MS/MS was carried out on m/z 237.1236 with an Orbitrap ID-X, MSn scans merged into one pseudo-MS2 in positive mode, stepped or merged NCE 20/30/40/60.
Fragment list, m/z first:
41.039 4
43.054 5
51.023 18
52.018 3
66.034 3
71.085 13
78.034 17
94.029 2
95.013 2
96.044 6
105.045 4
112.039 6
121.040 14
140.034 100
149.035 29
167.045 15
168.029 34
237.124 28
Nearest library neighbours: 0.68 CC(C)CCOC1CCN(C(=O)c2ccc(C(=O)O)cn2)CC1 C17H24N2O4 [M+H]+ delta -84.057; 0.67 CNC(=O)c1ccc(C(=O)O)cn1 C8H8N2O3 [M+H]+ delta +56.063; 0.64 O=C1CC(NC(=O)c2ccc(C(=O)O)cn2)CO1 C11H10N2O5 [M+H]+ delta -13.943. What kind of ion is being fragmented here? [M+H]+. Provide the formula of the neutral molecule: C12H16N2O3. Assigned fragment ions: 167.045 C7H7N2O3+, 149.035 C7H5N2O2+, 121.040 C6H5N2O+, 96.044 C5H6NO+, 78.034 C5H4N+, 71.085 C5H11+, 51.023 C4H3+, 43.054 C3H7+. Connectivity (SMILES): CC(C)(C)CNC(=O)c1ccc(C(=O)O)cn1.
